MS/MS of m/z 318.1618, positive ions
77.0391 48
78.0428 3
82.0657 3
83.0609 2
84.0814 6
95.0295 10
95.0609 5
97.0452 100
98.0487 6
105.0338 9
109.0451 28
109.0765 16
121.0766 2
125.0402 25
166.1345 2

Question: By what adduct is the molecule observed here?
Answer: [M+H]+
Question: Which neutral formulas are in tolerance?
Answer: C17H20FN3O2 (+1.8 ppm), C12H20F5N3O (+5.9 ppm), C9H25ClFN7S (-6.1 ppm), C12H23N5O3S (+7.5 ppm); 29 CHNOPSFCl formulas within 10 ppm
Question: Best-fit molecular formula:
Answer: C17H20FN3O2
Question: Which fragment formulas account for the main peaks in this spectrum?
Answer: 125.0402 C7H6FO+; 109.0765 C6H9N2+; 109.0451 C7H6F+; 97.0452 C6H6F+; 77.0391 C6H5+
Question: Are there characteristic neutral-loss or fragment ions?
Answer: 109.0451 = fluorobenzyl; 84.0814 = tetrahydropyridinium (piperidine type); 77.0391 = phenyl
Question: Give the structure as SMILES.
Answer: C1CC(c2ccnn2C)CCN1C(C(=O)O)c1ccccc1F
Question: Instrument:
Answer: Bruker timsTOF Pro 2
Question: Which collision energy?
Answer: 60 eV
Question: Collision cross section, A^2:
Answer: 177.0
